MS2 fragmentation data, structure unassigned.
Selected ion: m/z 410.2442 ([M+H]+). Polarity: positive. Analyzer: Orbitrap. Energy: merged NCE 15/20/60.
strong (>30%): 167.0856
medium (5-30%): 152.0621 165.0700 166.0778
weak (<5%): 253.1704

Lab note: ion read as [M+H]+, so M = 410.2442 - 1.0073 = 409.2369 Da.
Within 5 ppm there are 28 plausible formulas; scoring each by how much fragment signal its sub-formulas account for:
C17H31N9OS -0.7 ppm, 89%
C24H31N3O3 +0.9 ppm, 100%
C22H33F2N3S +1.5 ppm, 89%
Formula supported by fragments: C24H31N3O3, +0.9 ppm, RDBE 11.
Product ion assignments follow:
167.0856 C13H11+, loss of C11H21N3O3
166.0778 C13H10+, loss of C11H22N3O3
165.0700 C13H9+, loss of C11H23N3O3
Hence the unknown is CCC(C)C(NC(=O)N1CCN(C(c2ccccc2)c2ccccc2)CC1)C(=O)O, corresponding to C24H31N3O3.
